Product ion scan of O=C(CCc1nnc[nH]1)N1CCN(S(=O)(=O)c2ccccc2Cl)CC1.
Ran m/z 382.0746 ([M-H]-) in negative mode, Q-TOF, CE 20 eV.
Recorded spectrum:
| m/z | Abundance (%) |
| :-: | :-: |
| 382.0739 | 100 |
| 259.0316 | 95 |
| 122.0365 | 5 |
| 165.0803 | 5 |
| 165.0742 | 2 |
CCS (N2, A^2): 190.1
